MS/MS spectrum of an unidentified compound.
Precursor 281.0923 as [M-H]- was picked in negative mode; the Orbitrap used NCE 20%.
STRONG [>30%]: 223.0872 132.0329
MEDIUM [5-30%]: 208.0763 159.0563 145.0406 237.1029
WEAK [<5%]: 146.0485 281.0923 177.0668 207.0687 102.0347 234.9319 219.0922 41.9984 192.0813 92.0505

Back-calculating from [M-H]-, 281.0923 + 1.0073 yields a neutral mass of 282.0996 Da.
Candidates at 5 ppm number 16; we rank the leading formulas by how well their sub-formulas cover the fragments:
C16H14N2O3 -3.1 ppm, 99%
C7H16FN6O3P -3.5 ppm, 98%
C9H11FN8O2 +2.4 ppm, 95%
C10H15N6O2P +0.6 ppm, 94%
Fragment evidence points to C16H14N2O3; deviation -3.1 ppm, 11 rings plus double bonds.
Explaining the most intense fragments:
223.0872 C14H11N2O-, loss of C2H2O2
208.0763 C14H10NO-, loss of C2H3NO2
159.0563 C9H7N2O-, loss of C7H6O2
145.0406 C8H5N2O-, loss of C8H8O2
132.0329 C7H4N2O-, loss of C9H9O2
Candidate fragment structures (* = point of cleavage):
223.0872 *Oc1nn(Cc2ccccc2)c2ccccc12
159.0563 *COc1nn(C*)c2ccccc12
132.0329 *Oc1nn(*)c2ccccc12
Our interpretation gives bendazac (C16H14N2O3): O=C(O)COc1nn(Cc2ccccc2)c2ccccc12
Chemical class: Indazoles
